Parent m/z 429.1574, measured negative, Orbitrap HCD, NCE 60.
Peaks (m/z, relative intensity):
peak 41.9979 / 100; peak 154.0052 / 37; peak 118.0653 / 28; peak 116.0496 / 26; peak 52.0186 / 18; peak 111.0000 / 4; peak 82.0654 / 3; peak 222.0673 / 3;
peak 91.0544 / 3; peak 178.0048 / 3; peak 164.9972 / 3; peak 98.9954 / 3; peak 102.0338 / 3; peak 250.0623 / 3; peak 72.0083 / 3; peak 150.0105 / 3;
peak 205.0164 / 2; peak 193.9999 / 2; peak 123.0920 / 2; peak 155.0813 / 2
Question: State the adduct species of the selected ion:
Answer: [M-H]-
Question: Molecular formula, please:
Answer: C23H27ClN2O4
Question: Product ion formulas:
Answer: 154.0052 C7H5ClNO-; 118.0653 C8H8N-; 41.9979 CNO-
Question: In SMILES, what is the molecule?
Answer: COC(=O)C(Cc1ccccc1)NC(=O)C(CC(C)C)NC(=O)c1ccc(Cl)cc1
